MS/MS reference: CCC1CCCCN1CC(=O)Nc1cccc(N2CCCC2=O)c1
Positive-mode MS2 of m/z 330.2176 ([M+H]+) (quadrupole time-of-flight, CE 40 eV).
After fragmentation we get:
	84.081;7 [C5H10N+]
	95.086;4 [C7H11+]
	98.097;13 [C6H12N+]
	126.128;100 [C8H16N+]
	177.103;7 [C10H13N2O+]
